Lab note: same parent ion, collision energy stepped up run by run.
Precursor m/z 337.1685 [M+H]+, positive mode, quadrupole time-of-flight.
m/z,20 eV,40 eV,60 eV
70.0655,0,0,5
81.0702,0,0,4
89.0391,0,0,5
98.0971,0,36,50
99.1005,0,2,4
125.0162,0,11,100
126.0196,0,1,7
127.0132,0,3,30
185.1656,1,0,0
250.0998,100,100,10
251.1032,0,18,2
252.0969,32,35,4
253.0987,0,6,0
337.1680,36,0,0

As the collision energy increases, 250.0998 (C14H17ClNO+) gives way to 125.0162 (C7H6Cl+) as the dominant ion.
1. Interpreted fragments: 250.0998 C14H17ClNO+; 125.0162 C7H6Cl+; 98.0971 C6H12N+
2. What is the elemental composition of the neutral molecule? C18H25ClN2O2
3. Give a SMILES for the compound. O=C(Cc1ccccc1Cl)N1CCCCC1CN1CCOCC1
